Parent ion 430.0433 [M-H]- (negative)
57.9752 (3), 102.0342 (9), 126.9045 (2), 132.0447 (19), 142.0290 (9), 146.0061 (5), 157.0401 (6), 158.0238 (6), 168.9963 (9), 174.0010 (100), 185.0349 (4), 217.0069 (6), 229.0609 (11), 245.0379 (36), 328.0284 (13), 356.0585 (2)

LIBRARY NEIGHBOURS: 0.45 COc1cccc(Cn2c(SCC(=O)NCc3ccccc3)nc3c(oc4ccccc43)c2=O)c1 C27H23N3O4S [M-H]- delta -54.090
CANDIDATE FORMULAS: C26H7F2N3O2 (-0.1 ppm), C20H15ClFN3O3S (-0.2 ppm), C22H19Cl2NO2S (-1.8 ppm), C19H14ClN3O7 (-3.4 ppm); 152 CHNOPSFCl formulas within 5 ppm
FORMULA: C20H15ClFN3O3S
FRAGMENTS: 185.0349 C10H5N2O2-; 157.0401 C9H5N2O-
RDBE: 14
SMILES: CCn1c(SCC(=O)Nc2ccc(F)c(Cl)c2)nc2c(oc3ccccc32)c1=O
INSTRUMENT: Orbitrap ID-X
COLLISION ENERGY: NCE 60
